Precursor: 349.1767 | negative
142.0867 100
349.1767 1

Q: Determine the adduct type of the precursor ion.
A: [M-H]-
Q: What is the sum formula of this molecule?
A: C18H26N2O5
Q: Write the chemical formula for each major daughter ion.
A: 142.0867 C7H12NO2-
Q: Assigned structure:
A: c1(OC)cccc(C(CNC(=O)N2CCC(C)(C(=O)O)CC2)OC)c1
Q: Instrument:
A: Orbitrap ID-X
Q: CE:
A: NCE 20%
